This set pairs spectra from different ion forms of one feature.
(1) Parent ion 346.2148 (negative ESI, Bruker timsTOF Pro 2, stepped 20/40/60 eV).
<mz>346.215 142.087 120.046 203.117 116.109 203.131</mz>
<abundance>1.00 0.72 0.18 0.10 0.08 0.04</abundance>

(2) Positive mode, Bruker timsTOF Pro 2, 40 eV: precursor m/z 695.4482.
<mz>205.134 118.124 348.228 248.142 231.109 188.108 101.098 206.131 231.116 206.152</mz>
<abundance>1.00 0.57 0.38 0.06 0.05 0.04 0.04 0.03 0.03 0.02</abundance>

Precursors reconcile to 347.2221 from 346.2148 as [M-H]-; 347.2205 from 695.4482 as [2M+H]+.
Elemental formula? C19H29N3O3. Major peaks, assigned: from the [M-H]- precursor, 142.087 C7H12NO2-; 120.046 C7H6NO-; 116.109 C6H14NO-. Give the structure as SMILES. CC(C)C(C)(CO)NC(=O)NC1CCN(C(=O)c2ccccc2)CC1.
